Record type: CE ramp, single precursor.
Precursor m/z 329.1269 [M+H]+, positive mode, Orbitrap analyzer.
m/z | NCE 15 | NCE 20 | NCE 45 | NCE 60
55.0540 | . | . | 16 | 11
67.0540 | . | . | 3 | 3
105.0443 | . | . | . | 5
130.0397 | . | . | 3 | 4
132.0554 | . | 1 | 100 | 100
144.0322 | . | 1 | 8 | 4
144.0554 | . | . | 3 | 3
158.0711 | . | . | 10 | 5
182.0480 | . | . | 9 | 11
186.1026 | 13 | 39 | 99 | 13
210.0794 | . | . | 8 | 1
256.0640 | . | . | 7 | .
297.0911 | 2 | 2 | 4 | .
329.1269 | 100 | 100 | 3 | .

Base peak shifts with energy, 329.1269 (C16H18ClN6+) first, then 132.0554 (C7H6N3+) at the top of the ramp.
{"formula": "C16H17ClN6", "smiles": "CN(c1ncc(Cl)cn1)C1CCN(c2ccnc(C#N)c2)CC1"}
